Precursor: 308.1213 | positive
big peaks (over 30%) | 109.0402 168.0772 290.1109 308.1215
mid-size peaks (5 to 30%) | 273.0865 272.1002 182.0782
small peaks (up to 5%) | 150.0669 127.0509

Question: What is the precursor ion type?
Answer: [M+H]+
Question: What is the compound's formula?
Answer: C15H15F2N3O2
Question: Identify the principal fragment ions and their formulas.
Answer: 290.1109 C15H14F2N3O+; 273.0865 C15H11F2N2O+; 272.1002 C15H12F2N3+; 168.0772 C7H10N3O2+; 109.0402 C5H5N2O+
Question: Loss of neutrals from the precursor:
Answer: H2O (water) to 290.1109, H4O2 (two waters) to 272.1002
Question: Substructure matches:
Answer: amide, alcohol, benzene ring, pyrrolidine, imidazole, aryl fluoride
Question: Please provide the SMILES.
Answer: Cn1cnc(C(=O)N2CC(O)CC2c2cc(F)ccc2F)c1
Question: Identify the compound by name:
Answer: 5-(2,5-difluorophenyl)-1-(1-methyl-1H-imidazole-4-carbonyl)pyrrolidin-3-ol
Question: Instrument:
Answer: Bruker timsTOF Pro 2
Question: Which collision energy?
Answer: 20 eV
Question: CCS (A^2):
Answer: 164.7
